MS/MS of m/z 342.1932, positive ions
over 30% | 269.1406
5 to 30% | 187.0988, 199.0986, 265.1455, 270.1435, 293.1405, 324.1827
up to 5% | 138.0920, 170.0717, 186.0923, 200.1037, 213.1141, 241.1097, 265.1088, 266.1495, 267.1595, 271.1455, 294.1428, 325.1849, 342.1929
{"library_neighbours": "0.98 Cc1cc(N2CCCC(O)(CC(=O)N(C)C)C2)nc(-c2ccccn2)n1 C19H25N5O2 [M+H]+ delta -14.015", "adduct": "[M+H]+", "formula": "C18H23N5O2", "precursor_ion": "C18H24N5O2+", "fragments": "324.1827 C18H22N5O+, 293.1405 C17H17N4O+, 269.1406 C15H17N4O+, 265.1455 C16H17N4+, 199.0986 C11H11N4+", "neutral_losses": "H2O (water) to 324.1827", "rdbe": "10", "groups": "amide, alcohol, pyridine, piperidine, pyrimidine", "smiles": "C1CCC(O)(CC(=O)NC)CN1c1cc(C)nc(-c2ccccn2)n1", "instrument": "Bruker timsTOF Pro 2", "collision_energy": "40 eV", "ccs": "182.3"}
